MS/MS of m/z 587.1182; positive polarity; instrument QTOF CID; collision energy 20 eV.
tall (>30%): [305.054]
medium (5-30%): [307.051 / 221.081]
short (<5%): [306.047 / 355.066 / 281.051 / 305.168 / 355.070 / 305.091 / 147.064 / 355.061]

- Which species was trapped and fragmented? [2M+Na]+
- Neutral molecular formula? C13H12F2N2OS
- Total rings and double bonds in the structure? 8
